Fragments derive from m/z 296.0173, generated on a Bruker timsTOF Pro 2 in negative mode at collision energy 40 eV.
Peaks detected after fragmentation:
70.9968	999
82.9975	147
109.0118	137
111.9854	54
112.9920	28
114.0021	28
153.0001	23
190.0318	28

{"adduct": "[M-H]-", "neutral_mass": "297.0242", "fragments": "111.9854 C4H2NOS-; 109.0118 C6H5S-; 82.9975 C4H3S-", "formula": "C11H11N3O3S2", "groups": "carboxylic acid, amide, thiophene", "smiles": "Cc1nnsc1C(=O)NC(CC(=O)O)c1cccs1", "name": "3-[(4-methyl-1,2,3-thiadiazol-5-yl)formamido]-3-(thiophen-2-yl)propanoic acid"}
